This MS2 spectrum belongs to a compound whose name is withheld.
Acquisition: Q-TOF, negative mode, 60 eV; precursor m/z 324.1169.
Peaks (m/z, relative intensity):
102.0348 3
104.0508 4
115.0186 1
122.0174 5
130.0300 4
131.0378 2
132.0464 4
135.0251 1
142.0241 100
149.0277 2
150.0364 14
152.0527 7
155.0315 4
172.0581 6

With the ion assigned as [M-H]-, the free molecule has mass 324.1169 + 1.0073 = 325.1242.
47 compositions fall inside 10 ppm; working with C15H17F2N3O3 (+1.2 ppm; RDBE 8).
Top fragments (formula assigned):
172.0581 C8H8F2NO-, loss of C7H8N2O2
155.0315 C8H5F2O-, loss of C7H11N3O2
150.0364 C8H5FNO-, loss of C7H11FN2O2
130.0300 C8H4NO-, loss of C7H12F2N2O2
Annotated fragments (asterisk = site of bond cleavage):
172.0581 *NCCc1c(F)cc(O)cc1F
155.0315 *CCc1c(F)cc(O)cc1F
Verdict: CCc1onc(C)c1NC(=O)NCCc1c(F)cc(O)cc1F (formula C15H17F2N3O3).
